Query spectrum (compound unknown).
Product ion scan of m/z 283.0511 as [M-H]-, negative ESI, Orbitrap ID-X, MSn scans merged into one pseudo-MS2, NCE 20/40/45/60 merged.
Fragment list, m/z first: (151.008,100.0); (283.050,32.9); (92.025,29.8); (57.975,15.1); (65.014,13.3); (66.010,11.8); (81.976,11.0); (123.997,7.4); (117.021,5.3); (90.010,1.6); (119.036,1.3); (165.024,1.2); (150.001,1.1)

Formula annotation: C10H12N4O4S. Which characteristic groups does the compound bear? alcohol, imidazole, pyrimidine. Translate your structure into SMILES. OCC1OC(n2cnc3c(=S)nc[nH]c32)C(O)C1O.
